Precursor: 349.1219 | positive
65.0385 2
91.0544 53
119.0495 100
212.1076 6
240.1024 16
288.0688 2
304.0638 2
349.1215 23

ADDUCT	[M+H]+
FORMULA	C17H20N2O4S
FRAGMENTS	240.1024 C15H14NO2+; 212.1076 C14H14NO+; 119.0495 C8H7O+; 91.0544 C7H7+
SMILES	COc1ccc(NC(=O)c2cccc(C)c2)cc1S(=O)(=O)N(C)C
INSTRUMENT	Bruker timsTOF Pro 2
COLLISION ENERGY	stepped 20/40/60 eV
CCS	187.0
